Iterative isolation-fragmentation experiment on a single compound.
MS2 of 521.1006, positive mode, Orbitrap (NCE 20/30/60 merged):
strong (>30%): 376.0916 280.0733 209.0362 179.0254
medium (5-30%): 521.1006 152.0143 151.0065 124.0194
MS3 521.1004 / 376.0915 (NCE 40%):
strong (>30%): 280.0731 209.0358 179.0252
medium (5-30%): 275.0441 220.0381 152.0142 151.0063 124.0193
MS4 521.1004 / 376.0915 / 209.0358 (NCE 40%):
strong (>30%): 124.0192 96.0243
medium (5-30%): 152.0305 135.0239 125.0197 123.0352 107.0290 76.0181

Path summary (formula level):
C21H19ClF5N4O4+, minus C6H5ClFN gives C15H14F4N3O4+
- Precursor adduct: [M+H]+
- Formula: C21H18ClF5N4O4
- Give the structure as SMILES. CCn1c(CO)nn(-c2cc(OC(C)C(F)(F)F)c(C(=O)Nc3c(F)cccc3Cl)cc2F)c1=O
